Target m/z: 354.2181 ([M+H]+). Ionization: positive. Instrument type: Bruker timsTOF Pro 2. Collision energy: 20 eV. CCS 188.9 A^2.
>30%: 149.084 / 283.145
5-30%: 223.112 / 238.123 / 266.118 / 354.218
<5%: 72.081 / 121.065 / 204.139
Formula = C21H27N3O2
Smiles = COc1ccc(C(CNC(C(N)=O)c2ccccc2)N2CCCC2)cc1
